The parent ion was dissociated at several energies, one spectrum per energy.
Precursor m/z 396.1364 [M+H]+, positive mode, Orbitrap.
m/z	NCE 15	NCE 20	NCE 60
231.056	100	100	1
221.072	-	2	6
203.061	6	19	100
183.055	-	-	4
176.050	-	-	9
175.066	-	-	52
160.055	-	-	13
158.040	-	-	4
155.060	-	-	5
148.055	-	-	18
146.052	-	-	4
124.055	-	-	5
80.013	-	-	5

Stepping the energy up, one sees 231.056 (C12H8FN2O2+) lose its lead to 203.061 (C11H8FN2O+).
Base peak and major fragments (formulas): 231.056 C12H8FN2O2+, 203.061 C11H8FN2O+, 175.066 C10H8FN2+
Formula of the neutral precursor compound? C21H18FN3O4
Proposed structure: O=C(Cn1nc(-c2ccccc2F)ccc1=O)NC(Cc1ccccc1)C(=O)O
